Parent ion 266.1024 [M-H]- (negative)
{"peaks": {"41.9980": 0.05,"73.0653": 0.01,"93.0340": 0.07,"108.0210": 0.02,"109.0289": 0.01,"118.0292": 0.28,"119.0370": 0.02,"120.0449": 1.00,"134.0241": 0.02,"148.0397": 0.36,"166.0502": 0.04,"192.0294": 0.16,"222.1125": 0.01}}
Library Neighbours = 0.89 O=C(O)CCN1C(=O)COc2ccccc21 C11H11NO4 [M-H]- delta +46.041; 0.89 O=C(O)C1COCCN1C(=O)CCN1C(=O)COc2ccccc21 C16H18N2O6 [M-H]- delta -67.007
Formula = C13H17NO5
Fragments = 192.0294 C9H6NO4-; 166.0502 C8H8NO3-; 148.0397 C8H6NO2-; 120.0449 C7H6NO-; 118.0292 C7H4NO-; 93.0340 C6H5O-; 41.9980 CNO-
Diagnostic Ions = 41.9980 = cyanate
Smiles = c1cc(C(NC(=O)OC(C)(C)C)C(=O)O)ccc1O
Instrument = Orbitrap ID-X
Collision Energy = NCE 20%
